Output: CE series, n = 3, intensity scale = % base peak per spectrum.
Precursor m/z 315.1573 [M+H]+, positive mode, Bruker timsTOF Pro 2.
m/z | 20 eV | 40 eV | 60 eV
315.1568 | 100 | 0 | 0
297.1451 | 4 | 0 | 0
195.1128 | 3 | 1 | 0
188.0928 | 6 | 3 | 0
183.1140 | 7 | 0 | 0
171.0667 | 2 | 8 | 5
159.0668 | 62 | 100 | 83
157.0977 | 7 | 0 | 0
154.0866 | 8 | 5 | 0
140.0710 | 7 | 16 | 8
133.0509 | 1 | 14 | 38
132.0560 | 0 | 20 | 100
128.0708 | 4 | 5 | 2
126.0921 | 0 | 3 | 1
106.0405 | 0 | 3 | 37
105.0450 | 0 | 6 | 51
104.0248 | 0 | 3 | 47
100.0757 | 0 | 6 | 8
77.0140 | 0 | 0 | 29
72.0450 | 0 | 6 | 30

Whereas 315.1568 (C15H19N6O2+) is the most intense fragment under gentle conditions, 132.0560 (C7H6N3+) prevails under harsh ones.
{"formula": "C15H18N6O2", "name": "1-[1-(5-cyanopyrazin-2-yl)azetidin-3-yl]-N,N-dimethyl-5-oxopyrrolidine-3-carboxamide", "smiles": "O=C1CC(C(=O)N(C)C)CN1C1CN(c2cnc(C#N)cn2)C1"}
